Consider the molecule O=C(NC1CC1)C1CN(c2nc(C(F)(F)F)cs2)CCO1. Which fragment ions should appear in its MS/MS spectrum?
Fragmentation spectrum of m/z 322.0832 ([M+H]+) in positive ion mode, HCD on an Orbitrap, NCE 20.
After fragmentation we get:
+++ (30-100%): 237.030 [C8H8F3N2OS+]; 322.083 [C12H15F3N3O2S+]
++ (5-30%): 58.065 [C3H8N+]; 195.020 [C6H6F3N2S+]
